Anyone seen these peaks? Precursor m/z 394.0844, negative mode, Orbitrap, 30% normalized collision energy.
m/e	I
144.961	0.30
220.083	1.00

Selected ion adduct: [M-H]-
Candidate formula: C17H19Cl2N5O2
Determine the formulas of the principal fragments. 220.083 C9H10N5O2-; 144.961 C6H3Cl2-
Annotated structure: Cc1nnc(CNC(=O)C2CCCN2C(=O)c2cc(Cl)ccc2Cl)n1C
